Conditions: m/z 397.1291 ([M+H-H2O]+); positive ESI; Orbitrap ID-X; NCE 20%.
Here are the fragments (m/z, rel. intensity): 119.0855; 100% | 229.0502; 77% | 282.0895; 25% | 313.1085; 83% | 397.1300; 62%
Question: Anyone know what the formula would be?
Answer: C22H22O8
Question: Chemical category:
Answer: Lignan lactones / Podophyllotoxins
Question: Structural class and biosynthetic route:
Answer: Shikimates and Phenylpropanoids / Lignans / Arylnaphthalene and aryltetralin lignans
Question: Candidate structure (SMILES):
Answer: COc1cc(C2c3cc4c(cc3C(O)C3COC(=O)C23)OCO4)cc(OC)c1OC
Question: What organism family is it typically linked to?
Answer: Berberidaceae
